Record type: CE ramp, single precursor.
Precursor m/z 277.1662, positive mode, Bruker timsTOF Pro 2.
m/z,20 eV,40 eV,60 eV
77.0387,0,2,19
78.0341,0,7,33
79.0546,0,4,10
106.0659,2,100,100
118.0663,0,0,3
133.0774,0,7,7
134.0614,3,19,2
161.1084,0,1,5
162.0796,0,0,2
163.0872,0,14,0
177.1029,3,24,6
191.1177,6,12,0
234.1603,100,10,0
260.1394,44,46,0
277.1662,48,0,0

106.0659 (C7H8N+) becomes the base peak at high energy, while 234.1603 (C13H20N3O+) holds that role at low energy.
adduct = [M+H]+
fragments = 260.1394 C14H18N3O2+; 234.1603 C13H20N3O+; 191.1177 C11H15N2O+; 177.1029 C10H13N2O+; 163.0872 C9H11N2O+; 134.0614 C8H8NO+; 106.0659 C7H8N+; 78.0341 C5H4N+
formula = C14H20N4O2
smiles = CCc1cccnc1C(=O)N1CCCN(C(N)=O)CC1
